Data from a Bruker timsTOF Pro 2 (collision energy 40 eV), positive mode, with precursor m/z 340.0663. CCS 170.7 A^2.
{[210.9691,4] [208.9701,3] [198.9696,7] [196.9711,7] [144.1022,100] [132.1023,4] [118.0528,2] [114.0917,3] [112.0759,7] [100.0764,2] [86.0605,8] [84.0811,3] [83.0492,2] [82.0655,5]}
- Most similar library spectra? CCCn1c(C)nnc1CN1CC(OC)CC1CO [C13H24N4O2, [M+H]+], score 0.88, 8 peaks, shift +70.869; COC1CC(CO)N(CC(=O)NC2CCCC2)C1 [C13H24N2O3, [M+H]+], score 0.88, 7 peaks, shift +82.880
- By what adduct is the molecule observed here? [M+H]+
- What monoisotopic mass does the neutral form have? 339.0582
- Elemental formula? C14H18BrN3O2
- Formula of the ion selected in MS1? C14H19BrN3O2+
- Peak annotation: 144.1022 C7H14NO2+, 112.0759 C6H10NO+, 86.0605 C4H8NO+
- Predicted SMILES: n1c(CN2CC(OC)CC2CO)[nH]c2ccc(Br)cc12
- Annotated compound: [(2S,4R)-1-[(5-bromo-1H-1,3-benzodiazol-2-yl)methyl]-4-methoxypyrrolidin-2-yl]methanol
